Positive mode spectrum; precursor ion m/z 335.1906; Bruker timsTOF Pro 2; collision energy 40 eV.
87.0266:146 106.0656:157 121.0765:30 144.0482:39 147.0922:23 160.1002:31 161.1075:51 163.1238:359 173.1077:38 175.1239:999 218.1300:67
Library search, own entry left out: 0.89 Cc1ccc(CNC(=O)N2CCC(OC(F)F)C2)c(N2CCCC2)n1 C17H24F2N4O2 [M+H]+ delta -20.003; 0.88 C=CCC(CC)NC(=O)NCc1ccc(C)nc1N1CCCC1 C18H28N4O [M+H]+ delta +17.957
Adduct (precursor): [M+H]+
Candidate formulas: C17H32ClO2P (+1.4 ppm), C17H26N4OS (+1.8 ppm), C10H23FN10S (+6.4 ppm), C18H27N2O2P (+6.9 ppm), C14H22N8O2 (-9.7 ppm); 29 CHNOPSFCl formulas within 10 ppm
Which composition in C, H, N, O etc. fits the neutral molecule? C17H26N4OS
Fragment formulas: 218.1300 C12H16N3O+; 175.1239 C11H15N2+; 173.1077 C11H13N2+; 163.1238 C10H15N2+; 161.1075 C10H13N2+; 144.0482 C6H10NOS+; 106.0656 C7H8N+; 87.0266 C4H7S+
Moieties: urea, thioether, pyridine, pyrrolidine
Proposed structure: c1(C)ccc(CNC(=O)N(C)C2CCSC2)c(N2CCCC2)n1
